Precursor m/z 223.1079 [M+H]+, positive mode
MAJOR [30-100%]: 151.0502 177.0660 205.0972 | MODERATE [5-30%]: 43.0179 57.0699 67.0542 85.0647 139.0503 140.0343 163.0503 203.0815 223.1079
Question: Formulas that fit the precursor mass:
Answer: C11H14N2O3 (+0.8 ppm), C9H16F2N2S (+1.8 ppm), C6H15ClN6O (+4.7 ppm); 4 CHNOPSFCl formulas within 5 ppm
Question: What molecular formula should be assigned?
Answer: C11H14N2O3
Question: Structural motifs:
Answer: carboxylic acid; alcohol; pyridine; pyrrolidine
Question: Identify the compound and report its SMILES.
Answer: C1CCC(CO)N1c1cc(C(=O)O)ccn1
Question: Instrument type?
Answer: Orbitrap ID-X
Question: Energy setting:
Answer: NCE 45%
